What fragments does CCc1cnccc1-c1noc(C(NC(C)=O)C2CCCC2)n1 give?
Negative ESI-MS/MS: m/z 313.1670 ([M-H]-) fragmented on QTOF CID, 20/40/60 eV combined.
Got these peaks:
strong (>30%): 139.088 154.086 181.098 313.167 [C17H21N4O2-]
medium (5-30%): 94.065 [C6H8N-] 112.076 [C6H10NO-]
weak (<5%): 86.024 105.046 121.076 [C7H9N2-] 138.092 [C8H12NO-] 191.082 [C10H11N2O2-] 238.097 [C14H12N3O-]
